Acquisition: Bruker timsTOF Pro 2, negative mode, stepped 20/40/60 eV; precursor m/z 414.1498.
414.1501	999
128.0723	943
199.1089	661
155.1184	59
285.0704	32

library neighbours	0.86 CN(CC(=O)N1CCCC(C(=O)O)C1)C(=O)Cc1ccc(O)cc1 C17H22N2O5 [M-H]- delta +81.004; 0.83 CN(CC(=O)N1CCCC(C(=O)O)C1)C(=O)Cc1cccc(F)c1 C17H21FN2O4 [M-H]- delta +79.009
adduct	[M-H]-
neutral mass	415.1566
formula	C21H25N3O4S
precursor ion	C21H24N3O4S-
smiles	Cc1ccc(-c2nc(CC(=O)N(C)CC(=O)N3CCC(C(=O)O)CC3)cs2)cc1
